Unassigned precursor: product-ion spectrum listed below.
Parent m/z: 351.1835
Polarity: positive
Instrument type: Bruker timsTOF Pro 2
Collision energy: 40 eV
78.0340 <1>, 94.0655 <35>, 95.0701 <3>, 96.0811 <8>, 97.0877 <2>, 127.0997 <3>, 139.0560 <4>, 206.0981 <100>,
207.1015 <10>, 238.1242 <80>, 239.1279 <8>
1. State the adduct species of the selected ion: [M+H]+
2. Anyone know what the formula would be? C17H23FN4O3
3. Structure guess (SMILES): CCn1c(C2CC(OC)CN2CCOc2ccccc2F)n[nH]c1=O
